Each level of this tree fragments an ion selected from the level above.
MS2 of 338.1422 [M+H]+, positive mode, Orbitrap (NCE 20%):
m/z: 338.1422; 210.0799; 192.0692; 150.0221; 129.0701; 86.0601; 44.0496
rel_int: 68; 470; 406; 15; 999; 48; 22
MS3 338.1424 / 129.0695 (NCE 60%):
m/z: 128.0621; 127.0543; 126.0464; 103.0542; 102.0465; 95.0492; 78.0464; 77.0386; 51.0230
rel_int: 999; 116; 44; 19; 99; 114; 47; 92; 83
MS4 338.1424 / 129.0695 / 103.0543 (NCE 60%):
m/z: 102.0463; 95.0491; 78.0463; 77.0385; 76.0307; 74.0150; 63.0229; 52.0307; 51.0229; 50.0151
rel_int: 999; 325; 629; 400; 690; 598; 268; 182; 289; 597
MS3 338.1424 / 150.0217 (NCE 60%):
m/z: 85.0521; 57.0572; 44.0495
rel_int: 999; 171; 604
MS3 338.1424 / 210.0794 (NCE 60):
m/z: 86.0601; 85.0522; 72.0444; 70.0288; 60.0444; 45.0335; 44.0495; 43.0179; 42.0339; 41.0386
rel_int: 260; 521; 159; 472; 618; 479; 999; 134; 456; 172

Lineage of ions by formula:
C17H24NO4S+, minus C7H15NO4S gives C10H9+, minus C2H2 gives C8H7+
C17H24NO4S+, minus C13H16O gives C4H8NO3S+
C17H24NO4S+, minus C10H8 gives C7H16NO4S+
State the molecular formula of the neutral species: C17H23NO4S
Deduced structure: CC(C)S(=O)(=O)CC(=O)N1CCOC2(CCc3ccccc32)C1
